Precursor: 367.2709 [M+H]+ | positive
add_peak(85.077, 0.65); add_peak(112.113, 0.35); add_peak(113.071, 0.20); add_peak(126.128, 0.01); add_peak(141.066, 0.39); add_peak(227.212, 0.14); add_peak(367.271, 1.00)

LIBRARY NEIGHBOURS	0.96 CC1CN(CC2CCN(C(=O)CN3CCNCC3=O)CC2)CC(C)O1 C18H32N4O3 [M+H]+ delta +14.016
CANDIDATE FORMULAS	C19H34N4O3 (+1.5 ppm), C14H32F2N8O (-8.4 ppm), C15H30N10O (+8.8 ppm); 19 CHNOPSFCl formulas within 10 ppm
FORMULA	C19H34N4O3
PRECURSOR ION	C19H35N4O3+
SMILES	CC1CN(CCC2CCN(C(=O)CN3CCNCC3=O)CC2)CC(C)O1
NAME	1-(2-{4-[2-(2,6-dimethylmorpholin-4-yl)ethyl]piperidin-1-yl}-2-oxoethyl)piperazin-2-one
INSTRUMENT	Bruker timsTOF Pro 2
COLLISION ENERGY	stepped 20/40/60 eV
CCS	186.6
